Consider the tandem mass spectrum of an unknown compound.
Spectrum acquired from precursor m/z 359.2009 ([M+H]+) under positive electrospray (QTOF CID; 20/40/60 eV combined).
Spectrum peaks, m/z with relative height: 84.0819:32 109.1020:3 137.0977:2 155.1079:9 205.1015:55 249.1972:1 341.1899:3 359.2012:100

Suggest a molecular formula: C17H30N2O4S
What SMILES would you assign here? CCCC1CC(C(=O)N2CCCC(N3CCCS3(=O)=O)C2)CCO1
